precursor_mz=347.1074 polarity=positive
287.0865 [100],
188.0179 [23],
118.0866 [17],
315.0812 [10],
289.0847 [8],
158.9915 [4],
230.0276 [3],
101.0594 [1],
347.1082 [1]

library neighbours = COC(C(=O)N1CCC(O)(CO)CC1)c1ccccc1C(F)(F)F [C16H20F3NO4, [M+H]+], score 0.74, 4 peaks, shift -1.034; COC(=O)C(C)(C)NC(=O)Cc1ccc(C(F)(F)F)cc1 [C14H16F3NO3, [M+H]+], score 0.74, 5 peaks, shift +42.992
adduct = [M+H]+
neutral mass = 346.0999
formula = C14H19FN2O5S
rdbe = 6
groups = ester, amide, methoxy, sulfonamide, benzene ring, aryl fluoride
name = methyl 2-[3-(4-fluorobenzenesulfonamido)propanamido]-2-methylpropanoate
smiles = COC(=O)C(C)(C)NC(=O)CCNS(=O)(=O)c1ccc(F)cc1
instrument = Bruker timsTOF Pro 2
collision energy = 20 eV
ccs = 174.1
